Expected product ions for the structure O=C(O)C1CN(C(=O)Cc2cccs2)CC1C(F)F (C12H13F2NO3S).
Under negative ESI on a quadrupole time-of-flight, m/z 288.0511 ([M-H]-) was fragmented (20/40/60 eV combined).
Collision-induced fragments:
**s over 30%** 164.053 [C6H8F2NO2-]
**m 5 to 30%** 144.046 [C6H7FNO2-] 122.007 [C6H4NS-] 288.051 [C12H12F2NO3S-] 224.055 [C11H11FNOS-] 97.011 96.003 124.040 [C6H6NO2-]
**w up to 5%** 100.056 [C5H7FN-] 204.048 [C8H8F2NO3-]
